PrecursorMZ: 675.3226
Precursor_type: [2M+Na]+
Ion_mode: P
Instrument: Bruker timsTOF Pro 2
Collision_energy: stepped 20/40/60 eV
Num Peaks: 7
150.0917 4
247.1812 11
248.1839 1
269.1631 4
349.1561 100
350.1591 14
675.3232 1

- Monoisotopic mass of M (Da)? 326.1664
- Which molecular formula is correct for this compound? C16H26N2O3S
- What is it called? N-[(1R,2R)-2-methanesulfonylcyclohexyl]-2-methyl-1-(propan-2-yl)-1H-pyrrole-3-carboxamide
- Can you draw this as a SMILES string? Cc1c(C(=O)NC2CCCCC2S(C)(=O)=O)ccn1C(C)C
